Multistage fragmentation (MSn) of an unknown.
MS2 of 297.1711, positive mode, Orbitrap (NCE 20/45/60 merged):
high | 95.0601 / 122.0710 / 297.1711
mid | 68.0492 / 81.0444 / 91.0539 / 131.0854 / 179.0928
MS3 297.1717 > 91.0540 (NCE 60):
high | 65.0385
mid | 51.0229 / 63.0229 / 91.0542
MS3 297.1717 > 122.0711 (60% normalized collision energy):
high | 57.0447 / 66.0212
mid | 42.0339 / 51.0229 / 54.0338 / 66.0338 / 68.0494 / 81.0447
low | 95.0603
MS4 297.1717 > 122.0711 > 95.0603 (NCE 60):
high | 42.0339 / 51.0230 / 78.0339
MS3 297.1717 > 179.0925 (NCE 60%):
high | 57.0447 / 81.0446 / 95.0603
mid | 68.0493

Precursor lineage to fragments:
C17H21N4O+ -(C10H14N4O)-> C7H7+
C17H21N4O+ -(C11H13NO)-> C6H8N3+ -(CHN)-> C5H7N2+
C17H21N4O+ -(C9H10)-> C8H11N4O+
Question: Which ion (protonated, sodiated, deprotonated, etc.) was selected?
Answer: [M+H]+
Question: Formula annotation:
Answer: C17H20N4O
Question: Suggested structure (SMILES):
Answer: CNc1nc(C)cc(C(=O)N2CCC(c3ccccc3)C2)n1
